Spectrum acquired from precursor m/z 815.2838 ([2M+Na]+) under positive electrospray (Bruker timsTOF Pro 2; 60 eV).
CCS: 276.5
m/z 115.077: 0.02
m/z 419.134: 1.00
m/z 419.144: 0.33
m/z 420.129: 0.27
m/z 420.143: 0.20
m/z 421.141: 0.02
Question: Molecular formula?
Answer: C17H24N4O5S
Question: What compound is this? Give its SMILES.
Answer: CC(=O)Nc1ccc(S(=O)(=O)N2CCN(C(=O)N3CCOCC3)CC2)cc1
